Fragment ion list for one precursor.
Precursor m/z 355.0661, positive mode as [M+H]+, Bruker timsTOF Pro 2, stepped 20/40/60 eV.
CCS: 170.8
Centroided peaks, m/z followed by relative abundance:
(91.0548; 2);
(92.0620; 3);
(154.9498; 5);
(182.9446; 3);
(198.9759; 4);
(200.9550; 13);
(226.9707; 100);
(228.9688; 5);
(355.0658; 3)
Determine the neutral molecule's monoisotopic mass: 354.0579. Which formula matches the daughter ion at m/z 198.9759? C8H8BrO+. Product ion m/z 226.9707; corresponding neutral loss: C6H12N2O. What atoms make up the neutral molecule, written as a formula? C15H19BrN2O3. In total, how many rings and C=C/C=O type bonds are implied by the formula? 7. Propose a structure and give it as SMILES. CC1CC(=O)NCCN1Cc1cc2c(cc1Br)OCCO2.
